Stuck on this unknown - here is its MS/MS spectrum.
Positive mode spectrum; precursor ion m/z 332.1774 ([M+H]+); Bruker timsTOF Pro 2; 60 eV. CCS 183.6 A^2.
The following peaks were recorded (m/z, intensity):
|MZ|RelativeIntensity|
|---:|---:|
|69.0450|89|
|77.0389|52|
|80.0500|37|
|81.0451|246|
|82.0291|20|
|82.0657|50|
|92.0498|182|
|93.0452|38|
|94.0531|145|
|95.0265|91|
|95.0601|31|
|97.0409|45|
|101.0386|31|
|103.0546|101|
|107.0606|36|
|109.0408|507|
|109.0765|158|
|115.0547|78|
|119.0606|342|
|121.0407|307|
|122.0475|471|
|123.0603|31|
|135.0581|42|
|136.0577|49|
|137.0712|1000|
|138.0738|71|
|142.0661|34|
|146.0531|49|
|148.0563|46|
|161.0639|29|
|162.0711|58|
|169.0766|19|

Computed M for [M+H]+: 332.1774 - 1.0073 = 331.1701
Taking C18H22FN3O2 from the 34 candidates at 10 ppm (+1.6 ppm error, RDBE 9).
Explained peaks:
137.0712 C7H9N2O+, loss of C11H14FNO
122.0475 C6H6N2O+, loss of C12H17FNO
119.0606 C7H7N2+, loss of C11H16FNO2
109.0765 C6H9N2+, loss of C12H14FNO2
92.0498 C6H6N+, loss of C12H17FN2O2
Q: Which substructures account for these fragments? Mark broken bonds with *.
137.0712 *C(=O)c1cn[nH]c1C(C)C
109.0765 *c1cn[nH]c1C(C)C
Formula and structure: C18H22FN3O2; CC1CN(C(=O)c2cn[nH]c2C(C)C)CC(c2ccc(F)cc2)O1
